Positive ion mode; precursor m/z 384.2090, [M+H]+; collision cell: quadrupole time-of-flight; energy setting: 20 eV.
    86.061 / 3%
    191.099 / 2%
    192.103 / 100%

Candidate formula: C22H26FN3O2
Which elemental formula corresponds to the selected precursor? C22H27FN3O2+
Assigned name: 2-{4-[(4-cyclopropyl-7-fluoro-1,2,3,4-tetrahydroquinoxalin-1-yl)methyl]phenoxy}-N-ethylacetamide
Structure, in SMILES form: CCNC(=O)COc1ccc(CN2CCN(C3CC3)c3ccc(F)cc32)cc1
